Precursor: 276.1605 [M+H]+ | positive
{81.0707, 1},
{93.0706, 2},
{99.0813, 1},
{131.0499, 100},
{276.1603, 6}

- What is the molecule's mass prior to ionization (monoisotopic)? 275.1521
- What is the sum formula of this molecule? C16H21NO3
- Precursor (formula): C16H22NO3+
- Write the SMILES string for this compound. OCCC1(NCc2cc3ccccc3o2)CCOCC1
- Instrument: Bruker timsTOF Pro 2
- CE: 20 eV
- Collision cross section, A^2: 166.3
